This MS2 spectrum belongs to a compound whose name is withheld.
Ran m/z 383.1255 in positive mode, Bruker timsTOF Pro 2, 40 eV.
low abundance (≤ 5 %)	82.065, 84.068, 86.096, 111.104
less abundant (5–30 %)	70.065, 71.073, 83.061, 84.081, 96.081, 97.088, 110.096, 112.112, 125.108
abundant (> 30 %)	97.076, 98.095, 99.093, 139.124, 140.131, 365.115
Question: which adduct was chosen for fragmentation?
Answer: [M+H]+
Question: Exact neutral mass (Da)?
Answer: 382.1174
Question: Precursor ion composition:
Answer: C15H22F3N2O4S+
Question: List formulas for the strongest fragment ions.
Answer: 365.115 C15H20F3N2O3S+, 140.131 C8H16N2+, 139.124 C8H15N2+, 112.112 C7H14N+, 99.093 C5H11N2+, 98.095 C6H12N+, 97.076 C5H9N2+, 71.073 C4H9N+
Question: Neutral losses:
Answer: H2O (water) to 365.115
Question: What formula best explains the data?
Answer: C15H21F3N2O4S
Question: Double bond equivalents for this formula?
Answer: 5
Question: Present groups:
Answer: alcohol, tertiary amine, sulfonamide, benzene ring, piperazine, trifluoromethyl
Question: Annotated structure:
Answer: CC(C)(O)CN1CCN(S(=O)(=O)c2ccccc2OC(F)(F)F)CC1
